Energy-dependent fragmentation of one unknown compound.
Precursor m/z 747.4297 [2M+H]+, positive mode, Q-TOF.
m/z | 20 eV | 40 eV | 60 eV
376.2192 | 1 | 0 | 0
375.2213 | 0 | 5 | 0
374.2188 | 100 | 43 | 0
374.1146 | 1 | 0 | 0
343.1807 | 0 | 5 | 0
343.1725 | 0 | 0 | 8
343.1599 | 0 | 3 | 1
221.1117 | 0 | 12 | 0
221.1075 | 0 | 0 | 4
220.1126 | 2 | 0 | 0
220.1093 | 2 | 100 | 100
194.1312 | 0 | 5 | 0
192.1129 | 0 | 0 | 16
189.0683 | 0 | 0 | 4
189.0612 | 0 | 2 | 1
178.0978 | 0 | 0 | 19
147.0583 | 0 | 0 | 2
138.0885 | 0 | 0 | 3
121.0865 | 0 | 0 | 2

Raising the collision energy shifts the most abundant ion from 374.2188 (C19H28N5O3+) to 220.1093 (C11H14N3O2+).
Formula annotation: C19H27N5O3. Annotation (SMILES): Cc1noc(C)c1CC(C)NC(=O)C1CCC(=O)N(C)C1c1cnn(C)c1.
